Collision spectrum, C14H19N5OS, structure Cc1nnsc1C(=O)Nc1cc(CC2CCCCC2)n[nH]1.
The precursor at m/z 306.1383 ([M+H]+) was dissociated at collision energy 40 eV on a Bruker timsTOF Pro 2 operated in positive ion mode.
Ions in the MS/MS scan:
large | 206.129 [C11H16N3O+],216.150
medium | 98.990,110.035 [C4H4N3O+],122.035 [C5H4N3O+],127.033,133.064,134.072 [C7H8N3+],135.079,137.017,162.066 [C8H8N3O+],163.074 [C8H9N3O+],180.150 [C10H18N3+],182.039,190.134 [C11H16N3+],204.150,206.166,222.107,244.144,260.122
